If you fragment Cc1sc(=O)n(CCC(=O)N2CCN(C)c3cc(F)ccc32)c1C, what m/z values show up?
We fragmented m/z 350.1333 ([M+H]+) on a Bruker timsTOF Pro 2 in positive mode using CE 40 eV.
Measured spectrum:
<mz>114.0381 130.0327 142.0328 166.0907 184.0431</mz>
<RelativeIntensity>28 100 51 21 42</RelativeIntensity>
